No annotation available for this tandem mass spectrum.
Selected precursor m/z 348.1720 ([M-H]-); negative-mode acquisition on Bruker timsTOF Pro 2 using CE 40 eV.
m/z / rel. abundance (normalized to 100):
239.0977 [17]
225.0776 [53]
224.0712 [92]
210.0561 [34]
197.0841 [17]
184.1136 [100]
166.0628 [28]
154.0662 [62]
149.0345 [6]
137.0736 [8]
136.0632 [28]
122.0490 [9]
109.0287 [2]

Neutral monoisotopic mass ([M-H]-): 348.1720 + 1.0073 = 349.1793 Da
Mass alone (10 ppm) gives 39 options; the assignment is C21H23N3O2, error +0.7 ppm, RDBE 12.
Annotated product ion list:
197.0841 C13H11NO-, loss of C8H11N2O
184.1136 C13H14N-, loss of C8H8N2O2
166.0628 C7H8N3O2-, loss of C14H14
154.0662 C11H8N-, loss of C10H14N2O2
136.0632 C7H8N2O-, loss of C14H14NO
Compound: N-(5-cyclopropyl-3-methyl-1,2-oxazol-4-yl)-3-phenyl-8-azabicyclo[3.2.1]oct-2-ene-8-carboxamide. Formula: C21H23N3O2. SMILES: O=C(Nc1c(C)noc1C1CC1)N1C2C=C(c3ccccc3)CC1CC2.
